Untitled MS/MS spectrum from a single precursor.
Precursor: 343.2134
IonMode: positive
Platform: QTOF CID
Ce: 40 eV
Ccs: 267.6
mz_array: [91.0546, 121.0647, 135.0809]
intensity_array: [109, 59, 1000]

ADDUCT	[M+H]+
FORMULA	C19H26N4O2
SMILES	COc1ccc(CNC(=O)N2CCC(Cc3cnn(C)c3)C2)cc1C
NAME	N-[(4-methoxy-3-methylphenyl)methyl]-3-[(1-methyl-1H-pyrazol-4-yl)methyl]pyrrolidine-1-carboxamide
